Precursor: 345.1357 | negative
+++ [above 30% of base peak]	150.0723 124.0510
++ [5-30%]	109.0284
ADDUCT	[M-H]-
FORMULA	C17H19FN4O3
PRECURSOR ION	C17H18FN4O3-
GROUPS	methoxy; urea; benzene ring; morpholine; pyrimidine; aryl fluoride
SMILES	O(C)c1cc(NC(=O)N2CC(C)OC(c3ccc(F)cc3)C2)ncn1
INSTRUMENT	Bruker timsTOF Pro 2
COLLISION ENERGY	40 eV
CCS	198.9
